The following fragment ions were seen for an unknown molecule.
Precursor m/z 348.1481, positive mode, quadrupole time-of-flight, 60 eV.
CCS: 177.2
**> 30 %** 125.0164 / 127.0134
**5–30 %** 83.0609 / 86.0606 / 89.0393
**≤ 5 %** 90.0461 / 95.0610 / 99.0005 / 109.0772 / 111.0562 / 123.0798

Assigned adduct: [M+H]+. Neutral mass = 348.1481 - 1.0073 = 347.1408 Da.
Elemental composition C18H22ClN3O2 (+2.2 ppm, RDBE 9), picked from 66 formulas within 10 ppm.
Fragment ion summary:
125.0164 C7H6Cl+, loss of C11H17N3O2; chlorobenzyl
111.0562 C5H7N2O+, loss of C13H16ClNO
89.0393 C7H5+, loss of C11H18ClN3O2
86.0606 C4H8NO+, loss of C14H15ClN2O
83.0609 C4H7N2+, loss of C14H16ClNO2
Structural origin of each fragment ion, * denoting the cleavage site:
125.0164 *Cc1cccc(Cl)c1
111.0562 *OC(*)c1cnn(C)c1
89.0393 *Cc1cccc(*)c1
86.0606 *C1CN(*)CCO1
Structure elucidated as CC(Cc1cccc(Cl)c1)C(=O)N1CCOC(c2cnn(C)c2)C1; its formula is C18H22ClN3O2.
